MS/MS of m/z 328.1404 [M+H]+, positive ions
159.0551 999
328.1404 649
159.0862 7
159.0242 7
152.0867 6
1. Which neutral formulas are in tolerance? C16H17N5O3 (0.0 ppm), C8H18F5N5O3 (+0.4 ppm), C12H22FNO8 (+0.5 ppm); 21 CHNOPSFCl formulas within 5 ppm
2. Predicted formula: C16H17N5O3
3. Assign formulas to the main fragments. 159.0551 C9H7N2O+
4. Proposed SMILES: CN1C(=O)NC2(CCN(C(=O)c3ccc4c(c3)ncn4C)C2)C1=O
5. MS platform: Orbitrap ID-X
6. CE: 20% (normalized)
